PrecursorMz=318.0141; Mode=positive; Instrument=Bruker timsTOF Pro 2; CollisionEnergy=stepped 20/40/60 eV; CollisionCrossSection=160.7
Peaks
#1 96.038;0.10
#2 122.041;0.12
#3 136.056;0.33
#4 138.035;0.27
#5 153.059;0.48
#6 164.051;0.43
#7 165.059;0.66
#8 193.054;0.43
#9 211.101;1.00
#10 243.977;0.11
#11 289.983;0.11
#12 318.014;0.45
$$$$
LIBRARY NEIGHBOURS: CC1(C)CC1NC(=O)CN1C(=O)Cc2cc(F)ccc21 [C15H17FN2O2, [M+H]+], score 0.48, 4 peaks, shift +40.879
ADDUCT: [M+H]+
NEUTRAL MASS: 317.0063
FORMULA: C12H13BrFNO3
PRECURSOR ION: C12H14BrFNO3+
SMILES: c1(Br)cc2c(cc1F)OCCN2C(=O)COCC
NAME: 1-(6-bromo-7-fluoro-3,4-dihydro-2H-1,4-benzoxazin-4-yl)-2-ethoxyethan-1-one
